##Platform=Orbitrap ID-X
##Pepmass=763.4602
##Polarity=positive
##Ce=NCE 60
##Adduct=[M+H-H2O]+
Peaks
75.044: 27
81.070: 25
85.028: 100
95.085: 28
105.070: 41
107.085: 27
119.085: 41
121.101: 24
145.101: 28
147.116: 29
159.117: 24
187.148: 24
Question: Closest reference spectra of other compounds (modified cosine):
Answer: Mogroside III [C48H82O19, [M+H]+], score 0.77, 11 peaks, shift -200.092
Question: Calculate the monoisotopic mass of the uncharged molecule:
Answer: 780.4660
Question: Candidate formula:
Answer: C42H68O13
Question: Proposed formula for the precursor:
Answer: C42H67O12+
Question: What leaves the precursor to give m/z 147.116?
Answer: C31H52O12
Question: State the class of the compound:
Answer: Lipids and lipid-like molecules / Prenol lipids
Question: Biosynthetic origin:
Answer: Terpenoids > Triterpenoids > Oleanane triterpenoids
Question: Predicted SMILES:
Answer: CC1OC(OC2CCC3(C)C(CCC4(C)C3C=CC3=C5CC(C)(C)CCC5(CO)C(O)CC34C)C2(C)CO)C(O)C(OC2OC(CO)C(O)C(O)C2O)C1O
Question: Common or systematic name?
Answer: saikosaponin B
